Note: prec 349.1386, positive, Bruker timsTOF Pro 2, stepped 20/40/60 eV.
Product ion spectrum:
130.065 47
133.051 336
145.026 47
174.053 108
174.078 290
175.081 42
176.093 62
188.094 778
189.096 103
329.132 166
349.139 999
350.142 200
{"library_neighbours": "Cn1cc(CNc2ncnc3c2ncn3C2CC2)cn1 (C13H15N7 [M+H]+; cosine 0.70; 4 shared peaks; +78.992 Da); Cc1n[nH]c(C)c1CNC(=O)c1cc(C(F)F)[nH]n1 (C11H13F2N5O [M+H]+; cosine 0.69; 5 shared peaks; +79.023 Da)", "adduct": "[M+H]+", "candidate_formulas": "C16H15F3N6 (+0.8 ppm), C10H25FN4O4S2 (+3.4 ppm), C20H19F3O2 (-6.9 ppm), C16H25ClO6 (-7.6 ppm); 87 CHNOPSFCl formulas within 10 ppm", "formula": "C16H15F3N6", "fragments": "329.132 C16H15F2N6+, 188.094 C9H10N5+, 174.078 C8H8N5+, 174.053 C8H7F3N+, 133.051 C6H5N4+", "rdbe": "11", "groups": "aniline nitrogen, benzene ring, pyrazole, pyrimidine, trifluoromethyl", "smiles": "Cn1ncc2c(NC3CN(c4ccc(C(F)(F)F)cc4)C3)ncnc21"}
